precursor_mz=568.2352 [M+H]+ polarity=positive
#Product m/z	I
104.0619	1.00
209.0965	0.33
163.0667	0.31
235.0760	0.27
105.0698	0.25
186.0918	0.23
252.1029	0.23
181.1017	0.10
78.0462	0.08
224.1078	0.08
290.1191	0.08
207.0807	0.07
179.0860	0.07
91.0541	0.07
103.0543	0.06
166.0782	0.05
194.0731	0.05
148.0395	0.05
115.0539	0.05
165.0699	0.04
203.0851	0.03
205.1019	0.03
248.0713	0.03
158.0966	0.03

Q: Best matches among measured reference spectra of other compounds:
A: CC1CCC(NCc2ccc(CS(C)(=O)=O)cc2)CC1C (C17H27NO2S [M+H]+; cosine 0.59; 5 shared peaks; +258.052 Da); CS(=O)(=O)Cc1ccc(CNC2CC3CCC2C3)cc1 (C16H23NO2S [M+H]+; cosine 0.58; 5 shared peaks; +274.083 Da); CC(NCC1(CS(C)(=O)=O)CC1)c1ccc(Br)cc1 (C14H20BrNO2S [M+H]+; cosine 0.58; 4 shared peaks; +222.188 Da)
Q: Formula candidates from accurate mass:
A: C32H30FN5O4 (-0.5 ppm), C34H34ClN3O3 (-1.7 ppm), C21H41ClF3N5O3S2 (-2.2 ppm), C30H29F4N5O2 (+3.9 ppm), C33H39Cl2NO3 (-4.9 ppm); 218 CHNOPSFCl formulas within 5 ppm
Q: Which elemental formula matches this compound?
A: C32H30FN5O4
Q: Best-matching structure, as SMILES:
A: N#Cc1ccc(N2CCN(Cc3ccc(COc4cccc5c4CN(C4CCC(=O)NC4=O)C5=O)cc3)CC2)c(F)c1
Q: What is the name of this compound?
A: Mezigdomide
Q: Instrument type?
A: Orbitrap ID-X
Q: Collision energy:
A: NCE 60%
